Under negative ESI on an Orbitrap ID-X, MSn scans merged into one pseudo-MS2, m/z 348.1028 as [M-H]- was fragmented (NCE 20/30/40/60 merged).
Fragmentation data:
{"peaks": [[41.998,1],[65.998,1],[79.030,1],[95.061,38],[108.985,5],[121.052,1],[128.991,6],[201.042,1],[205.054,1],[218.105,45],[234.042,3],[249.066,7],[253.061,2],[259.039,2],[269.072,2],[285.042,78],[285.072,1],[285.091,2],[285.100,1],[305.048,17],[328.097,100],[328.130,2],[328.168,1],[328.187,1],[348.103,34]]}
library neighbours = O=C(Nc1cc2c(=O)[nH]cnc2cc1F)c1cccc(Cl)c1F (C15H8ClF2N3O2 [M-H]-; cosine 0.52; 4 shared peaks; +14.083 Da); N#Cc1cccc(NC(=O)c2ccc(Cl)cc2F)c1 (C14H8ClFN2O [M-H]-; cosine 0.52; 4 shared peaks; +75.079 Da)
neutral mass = 349.1106
formula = C16H17ClFN5O
precursor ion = C16H16ClFN5O-
neutral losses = FH (hydrogen fluoride) to 328.097
smiles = CC(C)C(Nc1nc2c(cnn2C)c(=O)[nH]1)c1ccc(Cl)cc1F
